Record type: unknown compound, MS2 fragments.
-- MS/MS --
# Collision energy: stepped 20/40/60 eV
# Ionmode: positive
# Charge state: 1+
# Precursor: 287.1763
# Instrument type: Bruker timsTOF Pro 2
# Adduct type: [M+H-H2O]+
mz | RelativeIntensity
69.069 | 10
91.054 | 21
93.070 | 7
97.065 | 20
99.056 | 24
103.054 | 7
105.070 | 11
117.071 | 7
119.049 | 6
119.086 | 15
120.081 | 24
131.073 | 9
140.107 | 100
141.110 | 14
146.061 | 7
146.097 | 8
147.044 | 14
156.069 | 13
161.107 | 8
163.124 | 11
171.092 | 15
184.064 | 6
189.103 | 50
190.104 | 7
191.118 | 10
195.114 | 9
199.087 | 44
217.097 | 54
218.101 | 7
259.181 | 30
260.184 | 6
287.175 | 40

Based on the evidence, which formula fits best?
C17H24N2O3
SMILES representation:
C1=CCCCC1NC(=O)N1CCCC1c1ccc(COC)o1
